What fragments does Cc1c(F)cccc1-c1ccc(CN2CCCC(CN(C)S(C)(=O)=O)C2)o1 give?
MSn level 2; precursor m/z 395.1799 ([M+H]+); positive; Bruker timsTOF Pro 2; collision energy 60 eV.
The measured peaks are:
# m/z,Intensität %
79.019,2
109.046,6
133.046,5
137.041,8
141.071,5
145.045,5
146.053,100
159.061,6
160.068,3
161.077,8
187.056,7
189.072,91
